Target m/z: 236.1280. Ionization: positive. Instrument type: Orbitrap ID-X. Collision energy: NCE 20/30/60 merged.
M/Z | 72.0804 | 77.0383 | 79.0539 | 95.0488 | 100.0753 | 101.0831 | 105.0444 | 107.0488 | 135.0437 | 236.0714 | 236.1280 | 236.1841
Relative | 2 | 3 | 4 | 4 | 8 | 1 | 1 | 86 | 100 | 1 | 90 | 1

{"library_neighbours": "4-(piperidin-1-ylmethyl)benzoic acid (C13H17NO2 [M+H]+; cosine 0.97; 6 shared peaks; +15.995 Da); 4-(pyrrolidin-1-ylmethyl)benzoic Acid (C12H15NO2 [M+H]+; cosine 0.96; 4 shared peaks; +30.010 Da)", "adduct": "[M+H]+", "formula": "C13H17NO3", "fragments": "135.0437 C8H7O2+, 107.0488 C7H7O+, 100.0753 C5H10NO+, 95.0488 C6H7O+, 79.0539 C6H7+", "smiles": "CC1CN(Cc2ccc(C(=O)O)cc2)CCO1"}
